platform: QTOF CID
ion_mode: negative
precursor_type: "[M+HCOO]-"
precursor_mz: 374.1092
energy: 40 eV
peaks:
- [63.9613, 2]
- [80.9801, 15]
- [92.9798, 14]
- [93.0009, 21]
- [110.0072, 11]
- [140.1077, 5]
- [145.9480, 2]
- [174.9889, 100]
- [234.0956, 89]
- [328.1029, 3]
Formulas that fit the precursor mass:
C12H19ClF3N3O2 (-2.4 ppm), C15H23NO3S2 (-2.9 ppm), C12H18F3NO6 (+7.2 ppm), C16H21F2NS2 (+8.0 ppm); 54 CHNOPSFCl formulas within 10 ppm
Which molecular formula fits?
C15H23NO3S2
Output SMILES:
CCS(=O)(=O)c1ccc(CNC(=O)CC2CCCCC2)s1
